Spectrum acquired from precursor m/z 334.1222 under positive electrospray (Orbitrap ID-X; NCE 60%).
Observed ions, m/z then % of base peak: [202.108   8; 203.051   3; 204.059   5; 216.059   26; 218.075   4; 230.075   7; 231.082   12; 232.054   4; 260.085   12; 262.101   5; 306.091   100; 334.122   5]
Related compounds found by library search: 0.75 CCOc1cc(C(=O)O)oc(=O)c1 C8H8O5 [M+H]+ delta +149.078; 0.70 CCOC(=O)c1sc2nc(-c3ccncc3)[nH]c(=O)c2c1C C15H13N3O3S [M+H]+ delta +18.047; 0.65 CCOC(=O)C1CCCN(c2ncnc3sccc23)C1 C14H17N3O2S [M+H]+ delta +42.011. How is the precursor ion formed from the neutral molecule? [M+H]+. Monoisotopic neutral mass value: 333.1147. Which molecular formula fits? C16H19N3O3S. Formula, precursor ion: C16H20N3O3S+. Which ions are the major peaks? 306.091 C14H16N3O3S+, 260.085 C13H14N3OS+, 230.075 C12H12N3S+, 216.059 C11H10N3S+, 204.059 C10H10N3S+. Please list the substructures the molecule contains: ester, morpholine, thiophene, pyrimidine. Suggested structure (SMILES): c12sc3ncnc(N4CCOCC4)c3c1C(C(=O)OCC)CC2.
